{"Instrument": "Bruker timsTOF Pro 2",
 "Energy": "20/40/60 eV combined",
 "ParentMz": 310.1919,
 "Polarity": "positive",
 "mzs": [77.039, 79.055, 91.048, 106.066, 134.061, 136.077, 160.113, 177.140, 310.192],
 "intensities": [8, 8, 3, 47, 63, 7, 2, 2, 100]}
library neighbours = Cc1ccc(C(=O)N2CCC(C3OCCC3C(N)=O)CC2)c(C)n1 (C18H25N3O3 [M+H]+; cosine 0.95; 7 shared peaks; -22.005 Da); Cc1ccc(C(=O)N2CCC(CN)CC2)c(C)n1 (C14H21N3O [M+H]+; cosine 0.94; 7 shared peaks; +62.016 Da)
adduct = [M+H]+
candidate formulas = C11H25ClFN7 (+0.7 ppm), C19H23N3O (+1.7 ppm), C11H27N5O3S (+3.8 ppm), C12H20FN9 (+6.6 ppm), C14H29FNO3P (-7.4 ppm); 16 CHNOPSFCl formulas within 10 ppm
formula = C19H23N3O
fragments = 136.077 C8H10NO+; 134.061 C8H8NO+; 106.066 C7H8N+; 79.055 C6H7+; 77.039 C6H5+
diagnostic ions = 77.039 = phenyl
smiles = Cc1ccc(C(=O)N2CC(CN)C(c3ccccc3)C2)c(C)n1
